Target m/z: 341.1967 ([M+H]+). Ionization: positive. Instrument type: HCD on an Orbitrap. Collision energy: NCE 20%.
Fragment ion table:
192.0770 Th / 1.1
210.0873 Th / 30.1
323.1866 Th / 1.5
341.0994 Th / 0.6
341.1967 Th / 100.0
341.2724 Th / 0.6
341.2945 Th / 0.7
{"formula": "C19H24N4O2", "rdbe": "10", "smiles": "CCCCc1ccc(NC(=O)c2ccc(N3CCOCC3)nn2)cc1"}
